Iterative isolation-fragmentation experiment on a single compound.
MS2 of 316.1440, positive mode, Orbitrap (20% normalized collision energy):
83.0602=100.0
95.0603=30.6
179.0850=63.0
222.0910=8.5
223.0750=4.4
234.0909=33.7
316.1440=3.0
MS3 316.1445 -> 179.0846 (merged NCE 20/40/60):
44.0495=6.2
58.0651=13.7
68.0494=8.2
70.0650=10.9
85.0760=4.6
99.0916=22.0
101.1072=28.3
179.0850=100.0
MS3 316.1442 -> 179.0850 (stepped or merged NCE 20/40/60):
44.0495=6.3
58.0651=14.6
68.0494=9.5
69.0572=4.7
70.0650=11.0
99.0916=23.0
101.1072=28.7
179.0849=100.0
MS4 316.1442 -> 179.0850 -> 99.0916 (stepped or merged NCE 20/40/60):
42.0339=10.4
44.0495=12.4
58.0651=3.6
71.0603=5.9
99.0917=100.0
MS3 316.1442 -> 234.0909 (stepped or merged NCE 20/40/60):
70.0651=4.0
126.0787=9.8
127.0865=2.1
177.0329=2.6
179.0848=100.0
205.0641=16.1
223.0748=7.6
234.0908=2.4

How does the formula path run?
C12H22N5O3S+ -(C6H7N3O)-> C6H15N2O2S+ -(CH4O2S)-> C5H11N2+
C12H22N5O3S+ -(C4H6N2)-> C8H16N3O3S+
{"adduct": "[M+H]+", "formula": "C12H21N5O3S", "smiles": "Cc1[nH]ncc1CNC(=O)N1CCCN(S(C)(=O)=O)CC1"}
